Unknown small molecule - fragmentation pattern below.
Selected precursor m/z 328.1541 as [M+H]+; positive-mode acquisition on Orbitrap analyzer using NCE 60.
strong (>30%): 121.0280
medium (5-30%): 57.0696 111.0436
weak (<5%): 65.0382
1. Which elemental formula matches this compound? C19H21NO4
2. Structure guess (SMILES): COC(=O)c1ccccc1NC(=O)c1ccc(OCC(C)C)cc1
